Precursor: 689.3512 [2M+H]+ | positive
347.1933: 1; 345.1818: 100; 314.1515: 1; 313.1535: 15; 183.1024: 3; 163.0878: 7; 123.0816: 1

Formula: C19H24N2O4
Fragments: 345.1818 C19H25N2O4+, 313.1535 C18H21N2O3+, 183.1024 C10H15O3+, 163.0878 C9H11N2O+
Groups: ester, amide, lactam, methoxy, benzene ring
Smiles: COC(=O)CC1(CC(=O)Nc2cccc3c2CN(C)C3=O)CCCC1
Instrument: Bruker timsTOF Pro 2
Collision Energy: 20/40/60 eV combined
Ccs: 288.8
